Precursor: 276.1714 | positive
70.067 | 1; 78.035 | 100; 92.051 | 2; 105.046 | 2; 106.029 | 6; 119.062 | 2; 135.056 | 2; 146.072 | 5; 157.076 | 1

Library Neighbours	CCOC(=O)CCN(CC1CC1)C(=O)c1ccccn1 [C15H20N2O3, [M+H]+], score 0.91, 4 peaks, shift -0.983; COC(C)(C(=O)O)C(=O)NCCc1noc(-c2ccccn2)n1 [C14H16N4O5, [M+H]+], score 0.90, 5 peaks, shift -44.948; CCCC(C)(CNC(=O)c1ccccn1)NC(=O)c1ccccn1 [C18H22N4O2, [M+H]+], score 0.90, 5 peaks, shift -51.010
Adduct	[M+H]+
Candidate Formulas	C12H22FN3O3 (-1.4 ppm), C15H21N3O2 (+2.7 ppm), C13H26NO3P (-3.3 ppm), C14H26ClNO2 (-3.9 ppm); 9 CHNOPSFCl formulas within 10 ppm
Formula	C15H21N3O2
Precursor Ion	C15H22N3O2+
Fragments	146.072 C8H8N3+; 106.029 C6H4NO+; 78.035 C5H4N+
Rdbe	7
Smiles	CCCCC(=O)NC1CCN(C(=O)c2ccccn2)C1
Instrument	Bruker timsTOF Pro 2
Collision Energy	60 eV
Ccs	165.2
